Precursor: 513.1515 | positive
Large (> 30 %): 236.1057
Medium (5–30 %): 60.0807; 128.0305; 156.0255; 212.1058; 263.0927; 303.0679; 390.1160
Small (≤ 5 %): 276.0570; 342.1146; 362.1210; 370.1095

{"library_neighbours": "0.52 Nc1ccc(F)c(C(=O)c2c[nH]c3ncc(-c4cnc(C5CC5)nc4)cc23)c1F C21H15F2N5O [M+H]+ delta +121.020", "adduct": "[M+H]+", "candidate_formulas": "C24H22F2N6O3S (0.0 ppm), C29H25ClN4OS (+0.9 ppm), C26H32Cl2FO3P (-1.5 ppm), C20H31Cl2FN4O4S (+3.0 ppm); 251 CHNOPSFCl formulas within 5 ppm", "formula": "C24H22F2N6O3S", "class": "Organooxygen compounds / Carbonyl compounds", "smiles": "CCN(C)S(=O)(=O)Nc1ccc(F)c(C(=O)c2c[nH]c3ncc(-c4cnc(C5CC5)nc4)cc23)c1F", "instrument": "Orbitrap ID-X", "collision_energy": "60% (normalized)"}
